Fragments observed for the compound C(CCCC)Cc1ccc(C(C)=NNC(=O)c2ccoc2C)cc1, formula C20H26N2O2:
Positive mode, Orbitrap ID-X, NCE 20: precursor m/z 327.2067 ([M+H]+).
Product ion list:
strong (>30%): 202.1589 327.2067
weak (<5%): 109.0282 245.1649
